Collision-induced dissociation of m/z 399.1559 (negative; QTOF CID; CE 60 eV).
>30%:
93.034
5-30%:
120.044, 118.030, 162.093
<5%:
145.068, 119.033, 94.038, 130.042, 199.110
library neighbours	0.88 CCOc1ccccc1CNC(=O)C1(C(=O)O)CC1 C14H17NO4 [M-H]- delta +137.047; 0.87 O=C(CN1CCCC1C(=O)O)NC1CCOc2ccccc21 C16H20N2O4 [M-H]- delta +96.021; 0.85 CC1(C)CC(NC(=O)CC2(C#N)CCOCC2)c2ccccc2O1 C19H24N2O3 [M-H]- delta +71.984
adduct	[M+HCOO]-
formula	C20H22N2O4
smiles	COC(=O)c1cccc(CNC(=O)NC2CC(C)Oc3ccccc32)c1
